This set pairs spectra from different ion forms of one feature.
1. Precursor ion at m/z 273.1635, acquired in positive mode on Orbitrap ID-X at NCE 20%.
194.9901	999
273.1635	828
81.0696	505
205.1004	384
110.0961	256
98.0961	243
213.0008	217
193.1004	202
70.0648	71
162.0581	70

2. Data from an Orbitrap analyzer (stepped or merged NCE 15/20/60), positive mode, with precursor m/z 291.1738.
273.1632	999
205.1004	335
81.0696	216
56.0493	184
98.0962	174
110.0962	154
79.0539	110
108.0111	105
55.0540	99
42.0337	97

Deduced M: 290.1668 from 273.1635 as [M+H-H2O]+, 290.1665 from 291.1738 as [M+H]+.
1. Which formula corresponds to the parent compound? C13H26N2O3S
2. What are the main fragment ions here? from the [M+H-H2O]+ precursor, 205.1004 C8H17N2O2S+; 193.1004 C7H17N2O2S+; 110.0961 C7H12N+; 98.0961 C6H12N+; 81.0696 C6H9+
3. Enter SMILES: CC1CCN(S(=O)(=O)N(C)CC2(O)CCCC2)CC1
